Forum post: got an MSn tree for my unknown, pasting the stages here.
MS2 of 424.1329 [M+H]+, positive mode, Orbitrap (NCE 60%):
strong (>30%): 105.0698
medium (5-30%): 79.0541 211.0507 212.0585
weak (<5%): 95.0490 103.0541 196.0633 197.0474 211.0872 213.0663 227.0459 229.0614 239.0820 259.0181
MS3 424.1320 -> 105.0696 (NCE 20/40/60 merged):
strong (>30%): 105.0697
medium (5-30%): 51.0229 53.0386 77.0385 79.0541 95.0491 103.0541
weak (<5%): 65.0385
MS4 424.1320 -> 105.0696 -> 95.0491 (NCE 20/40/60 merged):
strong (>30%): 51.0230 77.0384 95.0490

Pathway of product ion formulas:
C22H22N3O4S+ -(C14H13N3O4S)-> C8H9+
Based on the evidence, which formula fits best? C22H21N3O4S
Suggested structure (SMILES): CCN1C(=O)c2cc(S(=O)(=O)NCc3cccc(C)c3)ccc2Oc2cccnc21
